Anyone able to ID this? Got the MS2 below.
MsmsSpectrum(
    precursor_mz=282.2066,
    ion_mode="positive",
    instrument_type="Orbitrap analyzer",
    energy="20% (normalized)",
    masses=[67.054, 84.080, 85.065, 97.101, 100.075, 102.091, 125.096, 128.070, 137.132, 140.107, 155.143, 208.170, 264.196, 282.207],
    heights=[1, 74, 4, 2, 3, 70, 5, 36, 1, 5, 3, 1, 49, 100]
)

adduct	[M+H]+
neutral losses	H2O (water) to 264.196
formula	C16H27NO3
smiles	CC=CCCCCC(=O)C(C)C(=O)N1CCCC1CO
